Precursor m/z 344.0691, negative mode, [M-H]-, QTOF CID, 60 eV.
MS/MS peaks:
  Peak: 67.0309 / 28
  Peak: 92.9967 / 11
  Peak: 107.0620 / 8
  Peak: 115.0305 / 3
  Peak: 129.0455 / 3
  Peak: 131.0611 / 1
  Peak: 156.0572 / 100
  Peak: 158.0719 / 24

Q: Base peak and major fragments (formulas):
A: 158.0719 C9H8N3-, 156.0572 C9H6N3-, 92.9967 C3F3-
Q: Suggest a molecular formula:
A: C14H14F3N3O2S
Q: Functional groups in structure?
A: aniline nitrogen, sulfonamide, benzene ring, imidazole, trifluoromethyl
Q: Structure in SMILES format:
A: c1cc(NS(=O)(=O)CC2(C(F)(F)F)CC2)cc(-n2ccnc2)c1
